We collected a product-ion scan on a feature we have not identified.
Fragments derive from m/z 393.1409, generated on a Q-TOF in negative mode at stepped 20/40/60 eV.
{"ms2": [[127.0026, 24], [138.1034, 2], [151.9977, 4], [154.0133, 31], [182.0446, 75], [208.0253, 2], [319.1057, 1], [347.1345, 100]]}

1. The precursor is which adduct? [M+HCOO]-
2. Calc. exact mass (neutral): 348.1420
3. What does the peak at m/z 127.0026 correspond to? C6H4FS-
4. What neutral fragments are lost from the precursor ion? CH2O2 (formic acid from the adduct) to 347.1345
5. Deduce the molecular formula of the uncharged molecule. C17H21FN4OS
6. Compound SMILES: Cc1[nH]ncc1CCCNC(=O)NC1CCSc2c(F)cccc21
